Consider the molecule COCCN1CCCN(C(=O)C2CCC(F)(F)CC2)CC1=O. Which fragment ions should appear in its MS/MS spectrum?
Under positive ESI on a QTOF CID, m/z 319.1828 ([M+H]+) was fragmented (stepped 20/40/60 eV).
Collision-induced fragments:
173.1291 [1000]
299.1771 [484]
287.1576 [447]
319.1827 [364]
99.0611 [348]
141.1030 [270]
140.0954 [256]
102.0918 [245]
